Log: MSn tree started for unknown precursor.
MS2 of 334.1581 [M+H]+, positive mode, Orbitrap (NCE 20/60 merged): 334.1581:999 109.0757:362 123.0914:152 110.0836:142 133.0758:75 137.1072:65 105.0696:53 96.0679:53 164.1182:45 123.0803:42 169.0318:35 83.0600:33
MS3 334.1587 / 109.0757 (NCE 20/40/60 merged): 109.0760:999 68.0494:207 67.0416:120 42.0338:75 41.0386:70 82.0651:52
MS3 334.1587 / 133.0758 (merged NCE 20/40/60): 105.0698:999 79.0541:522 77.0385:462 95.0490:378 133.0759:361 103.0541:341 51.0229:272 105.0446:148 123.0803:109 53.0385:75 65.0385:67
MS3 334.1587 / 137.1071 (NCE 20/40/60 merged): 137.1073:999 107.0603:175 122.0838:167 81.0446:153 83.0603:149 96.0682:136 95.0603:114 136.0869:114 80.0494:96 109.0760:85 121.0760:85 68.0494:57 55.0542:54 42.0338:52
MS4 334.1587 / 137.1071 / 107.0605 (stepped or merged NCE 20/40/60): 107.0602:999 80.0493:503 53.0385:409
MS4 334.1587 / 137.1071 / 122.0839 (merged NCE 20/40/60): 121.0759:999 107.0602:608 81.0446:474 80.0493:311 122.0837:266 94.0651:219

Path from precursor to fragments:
C17H24N3O2S+, minus C11H15NO2S gives C6H9N2+
C17H24N3O2S+, minus C9H15NO2S gives C8H9N2+
C17H24N3O2S+, minus C9H11NO2S gives C8H13N2+, minus C2H6 gives C6H7N2+
C17H24N3O2S+, minus C9H11NO2S gives C8H13N2+, minus CH3 gives C7H10N2+
{"formula": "C17H23N3O2S", "smiles": "n1cc(C2CCN(S(=O)(=O)c3ccc(C)c(C)c3)CC2)n(C)c1"}
